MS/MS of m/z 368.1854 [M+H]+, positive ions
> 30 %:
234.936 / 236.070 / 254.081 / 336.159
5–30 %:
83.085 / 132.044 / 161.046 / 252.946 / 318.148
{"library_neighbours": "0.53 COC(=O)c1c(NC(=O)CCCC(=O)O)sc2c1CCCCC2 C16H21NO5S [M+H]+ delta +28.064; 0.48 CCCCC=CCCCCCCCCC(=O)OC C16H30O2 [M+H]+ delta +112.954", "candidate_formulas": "C22H25NO4 (-0.6 ppm), C13H27FN5O4P (-0.9 ppm), C17H34ClNOS2 (+3.0 ppm), C15H27F6NS (+3.5 ppm); 27 CHNOPSFCl formulas within 5 ppm", "formula": "C22H25NO4", "precursor_ion": "C22H26NO4+", "fragments": "336.159 C21H22NO3+; 318.148 C21H20NO2+; 254.081 C15H12NO3+; 236.070 C15H10NO2+; 161.046 C9H7NO2+; 132.044 C8H6NO+; 83.085 C6H11+", "neutral_losses": "CH4O (methanol) to 336.159", "rdbe": "11", "smiles": "COC(=O)c1ccccc1NC(=O)COc1ccc(C2CCCCC2)cc1", "instrument": "Orbitrap ID-X", "collision_energy": "30% (normalized)"}
